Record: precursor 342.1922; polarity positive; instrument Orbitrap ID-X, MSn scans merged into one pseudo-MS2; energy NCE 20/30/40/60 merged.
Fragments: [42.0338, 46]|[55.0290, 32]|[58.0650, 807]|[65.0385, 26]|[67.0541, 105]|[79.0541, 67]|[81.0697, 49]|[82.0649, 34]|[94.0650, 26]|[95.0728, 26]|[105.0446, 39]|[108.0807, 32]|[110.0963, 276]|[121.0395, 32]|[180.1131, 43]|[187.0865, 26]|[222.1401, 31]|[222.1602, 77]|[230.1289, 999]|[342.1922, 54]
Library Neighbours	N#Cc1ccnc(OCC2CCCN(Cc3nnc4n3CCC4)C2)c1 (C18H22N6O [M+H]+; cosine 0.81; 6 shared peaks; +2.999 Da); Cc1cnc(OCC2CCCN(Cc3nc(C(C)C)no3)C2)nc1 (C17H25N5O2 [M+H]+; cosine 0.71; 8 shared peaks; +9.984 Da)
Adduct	[M+H]+
Formula	C18H23N5O2
Precursor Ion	C18H24N5O2+
Smiles	CC(C)c1noc(CN2CCCC(COc3cc(C#N)ccn3)C2)n1
